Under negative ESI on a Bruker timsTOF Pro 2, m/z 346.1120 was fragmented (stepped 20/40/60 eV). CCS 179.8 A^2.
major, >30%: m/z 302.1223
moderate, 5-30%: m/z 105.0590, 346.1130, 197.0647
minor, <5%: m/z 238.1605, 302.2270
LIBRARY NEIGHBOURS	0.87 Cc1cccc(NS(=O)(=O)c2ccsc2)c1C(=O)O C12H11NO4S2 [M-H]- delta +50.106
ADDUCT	[M-H]-
FORMULA	C18H21NO4S
FRAGMENTS	302.1223 C17H20NO2S-, 197.0647 C10H13O2S-, 105.0590 C7H7N-
GROUPS	carboxylic acid; aniline nitrogen; sulfonamide; benzene ring
SMILES	c1(C(C)(C)C)ccccc1S(=O)(=O)Nc1cccc(CC(=O)O)c1
